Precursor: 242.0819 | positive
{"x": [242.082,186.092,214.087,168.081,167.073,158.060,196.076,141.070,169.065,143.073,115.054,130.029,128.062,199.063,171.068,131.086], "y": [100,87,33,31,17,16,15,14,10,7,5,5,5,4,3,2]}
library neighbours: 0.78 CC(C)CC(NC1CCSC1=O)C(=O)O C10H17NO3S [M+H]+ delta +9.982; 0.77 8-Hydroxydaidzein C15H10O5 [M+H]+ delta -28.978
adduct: [M+H]+
neutral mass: 241.0739
formula: C14H11NO3
precursor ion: C14H12NO3+
fragments: 214.087 C13H12NO2+; 186.092 C12H12NO+; 168.081 C12H10N+; 167.073 C12H9N+; 158.060 C10H8NO+
smiles: CC1(C)C(=O)NC2=C1C(=O)C(=O)c1ccccc12
instrument: Orbitrap ID-X
collision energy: stepped or merged NCE 20/45/60
